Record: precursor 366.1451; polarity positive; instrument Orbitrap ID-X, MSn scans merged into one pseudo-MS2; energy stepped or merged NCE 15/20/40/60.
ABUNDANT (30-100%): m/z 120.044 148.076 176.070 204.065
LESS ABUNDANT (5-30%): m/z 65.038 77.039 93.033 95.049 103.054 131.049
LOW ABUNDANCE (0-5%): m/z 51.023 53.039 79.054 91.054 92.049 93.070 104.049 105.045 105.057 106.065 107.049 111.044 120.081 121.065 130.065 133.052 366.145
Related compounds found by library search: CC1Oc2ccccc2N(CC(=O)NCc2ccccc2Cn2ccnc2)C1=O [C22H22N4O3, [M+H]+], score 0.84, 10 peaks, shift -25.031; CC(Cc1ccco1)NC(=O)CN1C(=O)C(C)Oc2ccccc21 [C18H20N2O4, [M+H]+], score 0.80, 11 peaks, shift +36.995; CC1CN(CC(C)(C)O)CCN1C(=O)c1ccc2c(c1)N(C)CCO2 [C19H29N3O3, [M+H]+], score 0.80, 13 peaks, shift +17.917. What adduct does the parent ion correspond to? [M+H]+. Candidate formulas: C11H21FN7O4P (+0.4 ppm), C20H19N3O4 (+0.7 ppm), C9H22ClF2N7O4 (-3.2 ppm), C23H18F3N (-3.6 ppm), C10H26ClFN5O4P (-4.6 ppm); 44 CHNOPSFCl formulas within 5 ppm. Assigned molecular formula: C20H19N3O4. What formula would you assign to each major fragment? 176.070 C10H10NO2+; 148.076 C9H10NO+; 120.044 C7H6NO+; 77.039 C6H5+; 65.038 C5H5+. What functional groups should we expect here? lactam, benzene ring. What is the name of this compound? 4-{[3-(2-ETHOXYPHENYL)-1,2,4-OXADIAZOL-5-YL]METHYL}-2-METHYL-3,4-DIHYDRO-2H-1,4-BENZOXAZIN-3-ONE. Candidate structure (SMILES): CCOc1ccccc1-c1noc(CN2C(=O)C(C)Oc3ccccc32)n1.
